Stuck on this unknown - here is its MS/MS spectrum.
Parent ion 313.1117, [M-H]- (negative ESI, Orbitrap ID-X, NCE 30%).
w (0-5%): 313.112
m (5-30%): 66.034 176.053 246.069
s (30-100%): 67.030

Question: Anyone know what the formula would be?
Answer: C16H18N4OS
Question: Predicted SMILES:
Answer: c1cccn1C(CC(=O)NCCn1ccnc1)c1ccsc1
Question: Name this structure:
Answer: EiM08-39310
